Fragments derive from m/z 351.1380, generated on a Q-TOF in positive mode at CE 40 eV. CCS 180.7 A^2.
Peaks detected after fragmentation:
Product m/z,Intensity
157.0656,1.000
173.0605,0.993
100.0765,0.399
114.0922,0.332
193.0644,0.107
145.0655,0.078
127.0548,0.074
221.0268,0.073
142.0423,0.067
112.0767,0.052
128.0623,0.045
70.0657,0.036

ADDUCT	[M+H]+
FORMULA	C17H22N2O4S
SMILES	COc1ccc(S(=O)(=O)NCCN2CCOCC2)c2ccccc12
NAME	4-methoxy-N-[2-(morpholin-4-yl)ethyl]naphthalene-1-sulfonamide
